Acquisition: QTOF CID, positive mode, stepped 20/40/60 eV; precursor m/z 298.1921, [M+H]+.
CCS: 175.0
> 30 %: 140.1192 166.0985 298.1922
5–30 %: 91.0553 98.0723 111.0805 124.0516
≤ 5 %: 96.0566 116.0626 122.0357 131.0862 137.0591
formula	C18H23N3O
smiles	CCCc1cc(NC(=O)CC2CC2c2ccccc2)n(C)n1
